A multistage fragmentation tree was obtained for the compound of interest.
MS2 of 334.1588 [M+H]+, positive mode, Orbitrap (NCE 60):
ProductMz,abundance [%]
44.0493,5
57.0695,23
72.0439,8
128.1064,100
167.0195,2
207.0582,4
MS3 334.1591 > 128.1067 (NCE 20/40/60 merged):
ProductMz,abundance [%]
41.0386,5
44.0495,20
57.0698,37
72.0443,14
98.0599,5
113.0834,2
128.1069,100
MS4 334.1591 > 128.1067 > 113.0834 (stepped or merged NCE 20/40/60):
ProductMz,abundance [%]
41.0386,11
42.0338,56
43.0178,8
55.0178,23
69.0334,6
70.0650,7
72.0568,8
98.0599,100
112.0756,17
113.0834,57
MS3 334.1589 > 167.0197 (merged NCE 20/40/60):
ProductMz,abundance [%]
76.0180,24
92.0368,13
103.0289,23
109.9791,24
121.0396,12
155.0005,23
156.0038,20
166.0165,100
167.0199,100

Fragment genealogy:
C17H24N3O2S+ -(C10H10N2OS)-> C7H14NO+ -(CH3)-> C6H11NO+
Q: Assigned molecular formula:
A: C17H23N3O2S
Q: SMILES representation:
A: COc1ccc(-c2cnc(SCCNC(=O)C(C)(C)C)[nH]2)cc1
